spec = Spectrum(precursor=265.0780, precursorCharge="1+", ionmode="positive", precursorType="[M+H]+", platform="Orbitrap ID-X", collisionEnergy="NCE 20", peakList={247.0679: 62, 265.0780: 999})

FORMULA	C13H10F2N2O2
FRAGMENTS	247.0679 C13H9F2N2O+
SMILES	O=C(O)c1nn(-c2cccc(F)c2F)c2c1CCC2
